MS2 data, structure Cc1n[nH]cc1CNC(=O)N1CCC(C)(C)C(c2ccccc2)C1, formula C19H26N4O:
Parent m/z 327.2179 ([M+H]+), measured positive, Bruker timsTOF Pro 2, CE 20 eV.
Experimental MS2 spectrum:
83.0611 = 57
95.0611 = 5
132.0814 = 4
188.1438 = 20
216.1389 = 96
233.1655 = 7
245.1655 = 100
327.2186 = 4
